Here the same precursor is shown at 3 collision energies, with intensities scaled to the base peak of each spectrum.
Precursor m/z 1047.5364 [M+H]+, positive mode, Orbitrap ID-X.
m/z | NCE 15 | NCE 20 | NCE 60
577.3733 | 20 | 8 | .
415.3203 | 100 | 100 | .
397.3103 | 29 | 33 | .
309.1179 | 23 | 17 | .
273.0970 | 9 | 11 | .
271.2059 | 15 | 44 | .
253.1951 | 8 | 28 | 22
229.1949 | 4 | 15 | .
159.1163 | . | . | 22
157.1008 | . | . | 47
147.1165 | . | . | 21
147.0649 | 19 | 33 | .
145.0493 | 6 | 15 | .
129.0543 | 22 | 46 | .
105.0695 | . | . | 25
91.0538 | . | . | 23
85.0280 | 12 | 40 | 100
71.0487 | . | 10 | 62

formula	C51H82O22
class	Lipids and lipid-like molecules > Steroids and steroid derivatives
np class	Terpenoids / Steroids / Furostane steroids
smiles	CC1=C(CCC(C)COC2OC(CO)C(O)C(O)C2O)OC2CC3C4CC=C5CC(OC6OC(CO)C(O)C(OC7OC(CO)C(O)C(O)C7O)C6OC6OC(C)C(O)C(O)C6O)CCC5(C)C4CCC3(C)C12
name	Pseudoprotogracillin
